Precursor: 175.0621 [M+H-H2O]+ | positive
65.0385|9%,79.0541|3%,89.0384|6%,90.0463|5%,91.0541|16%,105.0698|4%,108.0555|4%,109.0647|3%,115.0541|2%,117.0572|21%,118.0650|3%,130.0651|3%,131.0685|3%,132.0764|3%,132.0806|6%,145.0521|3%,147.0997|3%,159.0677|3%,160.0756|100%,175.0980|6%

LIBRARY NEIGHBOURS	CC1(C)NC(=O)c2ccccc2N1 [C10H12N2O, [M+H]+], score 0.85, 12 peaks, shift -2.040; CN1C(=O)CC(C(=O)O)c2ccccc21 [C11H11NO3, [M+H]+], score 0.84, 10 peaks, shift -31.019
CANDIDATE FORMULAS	C5H9FN4O3 (-2.5 ppm), C8H8N4O2 (+3.5 ppm)
FORMULA	C8H8N4O2
PRECURSOR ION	C8H7N4O+
NAME	1-(1-methyl-1H-pyrazol-3-yl)-1H-imidazole-4-carboxylic acid
SMILES	Cn1ccc(-n2cnc(C(=O)O)c2)n1
INSTRUMENT	Orbitrap ID-X, MSn scans merged into one pseudo-MS2
COLLISION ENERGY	NCE 20/30/40/60 merged
